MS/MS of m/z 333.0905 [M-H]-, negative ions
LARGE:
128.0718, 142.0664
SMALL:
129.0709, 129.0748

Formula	C16H18N2O4S
Fragments	142.0664 C10H8N-; 128.0718 C6H10NO2-
Groups	carboxylic acid, sulfonamide, benzene ring, pyridine, piperidine
Smiles	O=C(O)C1CCCCN1S(=O)(=O)Cc1cccc2cccnc12
Instrument	Bruker timsTOF Pro 2
Collision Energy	60 eV
Ccs	177.5
